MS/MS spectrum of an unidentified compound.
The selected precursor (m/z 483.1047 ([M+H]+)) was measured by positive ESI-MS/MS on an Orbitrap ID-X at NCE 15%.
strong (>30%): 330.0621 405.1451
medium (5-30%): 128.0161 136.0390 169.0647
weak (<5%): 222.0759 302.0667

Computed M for [M+H]+: 483.1047 - 1.0073 = 482.0974
Formula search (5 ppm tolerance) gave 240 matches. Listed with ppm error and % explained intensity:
C16H24ClFN6O4S2 +0.3 ppm, 98%
C22H16F2N6O3S +0.3 ppm, 82%
C15H24FN6O5PS2 +0.6 ppm, 100%
C18H21F3N2O8S +0.7 ppm, 82%
C24H22N2O5S2 +0.8 ppm, 100%
Rather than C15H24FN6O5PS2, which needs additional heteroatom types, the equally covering C24H22N2O5S2 is selected (+0.8 ppm, RDBE 15).
Peak-by-peak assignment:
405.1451 C23H21N2O5+, loss of CH2S2
330.0621 C17H16NO2S2+, loss of C7H7NO3
302.0667 C16H16NOS2+, loss of C8H7NO4
222.0759 C11H12NO4+, loss of C13H11NOS2
169.0647 C12H9O+, loss of C12H14N2O4S2
136.0390 C7H6NO2+, loss of C17H17NO3S2
128.0161 C5H6NOS+, loss of C19H17NO4S
Here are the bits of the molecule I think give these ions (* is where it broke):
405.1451 *C(=CC(C)=Cc1ccccc1)C(=O)N(*)CCCC(=O)Nc1ccc(C(=O)O)c(O)c1
330.0621 *C(=O)CCCN1C(=O)C(=CC(C)=Cc2ccccc2)SC1=S
302.0667 *CCCN1C(=O)C(=CC(C)=Cc2ccccc2)SC1=S
222.0759 *CCCC(=O)Nc1ccc(C(=O)O)c(O)c1
Correct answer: c1c(NC(=O)CCCN2C(=O)C(=CC(C)=Cc3ccccc3)SC2=S)ccc(C(=O)O)c1O with formula C24H22N2O5S2
